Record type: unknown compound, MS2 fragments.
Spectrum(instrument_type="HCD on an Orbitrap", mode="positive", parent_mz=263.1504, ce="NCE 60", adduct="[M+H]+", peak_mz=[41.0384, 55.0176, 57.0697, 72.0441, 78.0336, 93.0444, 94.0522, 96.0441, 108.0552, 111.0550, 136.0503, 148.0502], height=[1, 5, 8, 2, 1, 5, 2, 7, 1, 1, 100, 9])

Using [M+H]+, the arithmetic 263.1504 - 1.0073 gives 262.1431 Da for M.
Considering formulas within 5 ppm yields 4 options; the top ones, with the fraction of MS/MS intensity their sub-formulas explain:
C13H18N4O2 +0.6 ppm, 100%
C13H26OS2 +2.4 ppm, 10%
C10H19FN4O3 -3.8 ppm, 19%
C8H19ClN8 +3.8 ppm, 8%
Fragment-based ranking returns C13H18N4O2; error = +0.6 ppm, RDBE = 7.
Product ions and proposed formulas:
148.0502 C7H6N3O+, loss of C6H13NO
136.0503 C6H6N3O+, loss of C7H13NO
96.0441 C5H6NO+, loss of C8H13N3O
57.0697 C4H9+, loss of C9H10N4O2; butyl cation
55.0176 C3H3O+, loss of C10H16N4O
So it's CC(C)(C)NC(=O)CCn1nc2ccccn2c1=O, which fits C13H18N4O2.
